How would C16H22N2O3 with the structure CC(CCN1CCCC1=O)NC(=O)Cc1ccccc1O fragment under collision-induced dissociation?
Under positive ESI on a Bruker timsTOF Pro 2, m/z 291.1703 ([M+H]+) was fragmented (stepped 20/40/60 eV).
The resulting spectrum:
below 5%	69.0337; 86.0601
5-30%	70.0654; 77.0389; 79.0545; 139.1233; 273.1601; 291.1709
above 30% of base peak	98.0604; 107.0495; 140.1076; 157.1342
Collision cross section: 167.3
